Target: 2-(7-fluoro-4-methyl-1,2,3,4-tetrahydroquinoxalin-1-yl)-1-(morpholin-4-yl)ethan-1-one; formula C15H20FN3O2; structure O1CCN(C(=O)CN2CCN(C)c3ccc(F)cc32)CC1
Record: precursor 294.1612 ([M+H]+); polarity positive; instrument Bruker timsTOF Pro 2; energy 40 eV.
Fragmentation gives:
large (> 30 %) at m/z 151.067, 166.091, 179.099.
medium (5–30 %) at m/z 136.056, 138.072, 159.092, 163.068, 164.075, 165.082, 178.090.
small (≤ 5 %) at m/z 110.040, 149.051.
Collision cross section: 166.9
